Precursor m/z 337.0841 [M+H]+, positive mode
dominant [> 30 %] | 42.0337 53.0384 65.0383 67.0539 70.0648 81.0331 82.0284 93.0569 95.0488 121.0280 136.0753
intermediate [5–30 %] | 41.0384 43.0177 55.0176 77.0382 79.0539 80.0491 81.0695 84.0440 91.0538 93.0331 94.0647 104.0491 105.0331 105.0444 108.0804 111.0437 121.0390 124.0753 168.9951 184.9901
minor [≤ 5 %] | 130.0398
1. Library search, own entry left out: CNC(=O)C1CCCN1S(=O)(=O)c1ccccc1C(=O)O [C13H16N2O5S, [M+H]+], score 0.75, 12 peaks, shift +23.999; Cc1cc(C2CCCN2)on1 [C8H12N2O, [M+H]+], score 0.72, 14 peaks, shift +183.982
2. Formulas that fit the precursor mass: C16H17FN2OS2 (+0.6 ppm), C18H21ClS2 (-1.5 ppm), C15H16N2O5S (-3.5 ppm), C9H15F3N2O8 (-3.6 ppm), C14H22FO2PS2 (-4.4 ppm); 51 CHNOPSFCl formulas within 5 ppm
3. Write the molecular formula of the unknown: C15H16N2O5S
4. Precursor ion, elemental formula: C15H17N2O5S+
5. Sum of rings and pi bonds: 9
6. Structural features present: carboxylic acid; sulfonamide; benzene ring; pyrrolidine
7. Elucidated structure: Cc1cc(C2CCCN2S(=O)(=O)c2ccccc2C(=O)O)on1
8. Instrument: Orbitrap ID-X
9. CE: NCE 60%
